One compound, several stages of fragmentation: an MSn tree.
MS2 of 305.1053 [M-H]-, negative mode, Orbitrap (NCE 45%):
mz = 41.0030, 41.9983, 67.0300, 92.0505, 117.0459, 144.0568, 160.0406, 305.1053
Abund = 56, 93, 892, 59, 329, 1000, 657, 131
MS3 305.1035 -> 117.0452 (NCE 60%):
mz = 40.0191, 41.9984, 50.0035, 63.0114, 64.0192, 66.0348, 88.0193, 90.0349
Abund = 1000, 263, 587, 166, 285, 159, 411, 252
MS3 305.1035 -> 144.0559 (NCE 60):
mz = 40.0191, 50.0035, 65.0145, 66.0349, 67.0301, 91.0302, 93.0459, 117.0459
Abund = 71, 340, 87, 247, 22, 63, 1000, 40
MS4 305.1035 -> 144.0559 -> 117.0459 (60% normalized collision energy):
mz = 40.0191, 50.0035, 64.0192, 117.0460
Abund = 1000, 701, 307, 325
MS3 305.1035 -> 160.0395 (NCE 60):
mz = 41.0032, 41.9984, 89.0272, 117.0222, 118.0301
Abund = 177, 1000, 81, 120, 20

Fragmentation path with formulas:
C17H13N4O2- -(C9H7NO2)-> C8H6N3- -(CHN)-> C7H5N2-
C17H13N4O2- -(C8H7N3)-> C9H6NO2-
Molecular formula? C17H14N4O2
Tentative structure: c1(NC(=O)c2ccc(-n3cccn3)nc2)cccc(C(C)=O)c1
